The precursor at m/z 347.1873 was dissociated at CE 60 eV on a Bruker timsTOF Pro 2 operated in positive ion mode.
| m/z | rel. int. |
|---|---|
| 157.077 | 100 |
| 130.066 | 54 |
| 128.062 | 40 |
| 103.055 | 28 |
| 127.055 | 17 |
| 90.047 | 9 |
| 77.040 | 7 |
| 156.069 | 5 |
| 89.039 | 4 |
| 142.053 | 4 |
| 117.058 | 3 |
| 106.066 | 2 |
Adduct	[M+H]+
Formula	C21H22N4O
Smiles	CC1CC(C(N)=O)c2ccccc2N1Cc1ccc(-n2cccn2)cc1
